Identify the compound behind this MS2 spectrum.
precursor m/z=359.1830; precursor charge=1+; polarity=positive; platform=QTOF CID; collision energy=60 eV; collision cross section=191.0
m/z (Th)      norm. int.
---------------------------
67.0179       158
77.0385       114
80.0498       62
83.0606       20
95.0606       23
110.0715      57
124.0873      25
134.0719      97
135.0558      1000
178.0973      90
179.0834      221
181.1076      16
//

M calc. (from [M+H]+): 359.1830 - 1.0073 = 358.1757 Da
Formula: C17H22N6O3, +1.1 ppm, RDBE 10 (one of 65 candidates at 10 ppm).
Main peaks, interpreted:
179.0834 C9H11N2O2+, loss of C8H12N4O
178.0973 C9H12N3O+, loss of C8H11N3O2
135.0558 C7H7N2O+, loss of C10H16N4O2
134.0719 C7H8N3+, loss of C10H15N3O3
67.0179 C4H3O+, loss of C13H20N6O2
Fragment-to-structure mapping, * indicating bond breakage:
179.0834 *C(=O)c1n[nH]c2c1CC(C)OC2C
Result: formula C17H22N6O3, SMILES CC1Cc2c(C(=O)N3CCN(c4cnn(C)c4)C(=O)C3)n[nH]c2C(C)O1
